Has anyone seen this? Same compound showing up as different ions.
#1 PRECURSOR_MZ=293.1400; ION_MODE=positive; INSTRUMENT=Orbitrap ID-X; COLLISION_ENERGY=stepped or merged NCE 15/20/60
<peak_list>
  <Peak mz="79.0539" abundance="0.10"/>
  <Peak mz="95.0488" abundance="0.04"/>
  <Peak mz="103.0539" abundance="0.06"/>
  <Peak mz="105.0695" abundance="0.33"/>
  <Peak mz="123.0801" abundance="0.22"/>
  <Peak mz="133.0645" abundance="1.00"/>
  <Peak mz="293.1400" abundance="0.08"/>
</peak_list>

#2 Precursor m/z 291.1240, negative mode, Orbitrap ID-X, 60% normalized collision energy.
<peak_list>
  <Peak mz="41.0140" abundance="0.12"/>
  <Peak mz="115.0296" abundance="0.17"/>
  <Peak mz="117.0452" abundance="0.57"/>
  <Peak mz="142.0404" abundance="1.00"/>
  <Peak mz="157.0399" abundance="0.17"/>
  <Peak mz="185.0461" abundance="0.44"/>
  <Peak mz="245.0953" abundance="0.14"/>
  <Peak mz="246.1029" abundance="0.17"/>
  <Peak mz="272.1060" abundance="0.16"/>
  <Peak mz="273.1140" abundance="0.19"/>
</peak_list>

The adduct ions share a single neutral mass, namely 292.1327 from 293.1400 as [M+H]+; 292.1313 from 291.1240 as [M-H]-.
formula	C17H16N4O
fragments	from the [M+H]+ precursor, 133.0645 C9H9O+; 105.0695 C8H9+; 103.0539 C8H7+; 79.0539 C6H7+
smiles	Cc1cc(C)cc(C(=O)Nc2ccccc2-c2ncn[nH]2)c1
